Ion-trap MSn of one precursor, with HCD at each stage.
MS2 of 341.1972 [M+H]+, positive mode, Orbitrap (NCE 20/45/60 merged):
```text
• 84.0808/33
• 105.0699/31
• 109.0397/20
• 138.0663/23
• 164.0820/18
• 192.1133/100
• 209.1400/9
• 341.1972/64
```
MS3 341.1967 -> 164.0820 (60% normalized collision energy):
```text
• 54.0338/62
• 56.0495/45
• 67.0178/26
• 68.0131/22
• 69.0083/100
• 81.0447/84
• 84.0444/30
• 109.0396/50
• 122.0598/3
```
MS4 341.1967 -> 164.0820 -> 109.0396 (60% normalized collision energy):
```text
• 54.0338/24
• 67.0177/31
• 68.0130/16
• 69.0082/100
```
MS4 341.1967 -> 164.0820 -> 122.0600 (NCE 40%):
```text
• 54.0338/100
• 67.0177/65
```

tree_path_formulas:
C19H25N4O2+ -(C11H15NO)-> C8H10N3O+ -(C3H5N)-> C5H5N2O+
C19H25N4O2+ -(C11H15NO)-> C8H10N3O+ -(CH2N2)-> C7H8NO+
{"formula": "C19H24N4O2", "smiles": "Cc1ccc(CC(=O)NC2CCCN(c3nc(C)cc(=O)[nH]3)C2)cc1"}
